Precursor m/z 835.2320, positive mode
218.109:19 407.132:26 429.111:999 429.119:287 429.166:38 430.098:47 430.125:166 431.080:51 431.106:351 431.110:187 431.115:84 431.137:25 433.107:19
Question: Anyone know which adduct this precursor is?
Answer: [2M+Na]+
Question: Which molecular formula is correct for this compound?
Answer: C19H23ClN4O2S
Question: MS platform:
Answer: Bruker timsTOF Pro 2
Question: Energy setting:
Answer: 40 eV
Question: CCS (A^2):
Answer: 282.0
